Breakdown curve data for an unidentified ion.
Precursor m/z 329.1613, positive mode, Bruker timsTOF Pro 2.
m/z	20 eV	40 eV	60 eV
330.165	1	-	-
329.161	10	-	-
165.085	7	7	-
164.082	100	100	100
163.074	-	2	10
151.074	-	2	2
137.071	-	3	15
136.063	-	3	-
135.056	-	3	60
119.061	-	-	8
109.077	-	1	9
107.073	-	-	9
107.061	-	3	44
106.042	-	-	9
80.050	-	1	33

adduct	[M+H]+
fragments	164.082 C8H10N3O+; 163.074 C10H11O2+; 137.071 C7H9N2O+; 135.056 C7H7N2O+; 107.061 C6H7N2+; 80.050 C5H6N+
formula	C17H20N4O3
smiles	CCOc1ccccc1NC(=O)CN1CCc2n[nH]c(=O)cc2C1
